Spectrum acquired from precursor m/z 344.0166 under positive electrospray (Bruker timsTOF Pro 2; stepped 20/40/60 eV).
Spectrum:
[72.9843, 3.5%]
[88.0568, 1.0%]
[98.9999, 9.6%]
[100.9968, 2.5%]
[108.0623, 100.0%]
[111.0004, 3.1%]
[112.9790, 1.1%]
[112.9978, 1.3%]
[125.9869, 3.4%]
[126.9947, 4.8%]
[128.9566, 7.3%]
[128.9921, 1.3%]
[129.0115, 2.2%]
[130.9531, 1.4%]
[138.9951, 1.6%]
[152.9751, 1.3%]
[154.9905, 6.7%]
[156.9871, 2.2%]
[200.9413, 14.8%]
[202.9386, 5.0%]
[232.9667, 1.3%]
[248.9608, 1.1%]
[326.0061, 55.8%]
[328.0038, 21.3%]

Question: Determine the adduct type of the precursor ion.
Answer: [M+H]+
Question: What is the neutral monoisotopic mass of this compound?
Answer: 343.0093
Question: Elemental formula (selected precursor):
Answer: C11H13ClF2NO5S+
Question: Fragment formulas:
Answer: 326.0061 C11H11ClF2NO4S+; 200.9413 C7H2ClO3S+; 126.9947 C6H4ClO+
Question: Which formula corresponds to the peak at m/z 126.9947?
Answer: C6H4ClO+
Question: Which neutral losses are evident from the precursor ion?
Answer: H2O (water) to 326.0061
Question: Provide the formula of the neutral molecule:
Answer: C11H12ClF2NO5S
Question: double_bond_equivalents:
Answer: 5
Question: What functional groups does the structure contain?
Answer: carboxylic acid, methoxy, sulfonamide, benzene ring, aryl chloride
Question: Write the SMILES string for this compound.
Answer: COc1c(C(=O)O)cc(Cl)cc1S(=O)(=O)N(C)CC(F)F
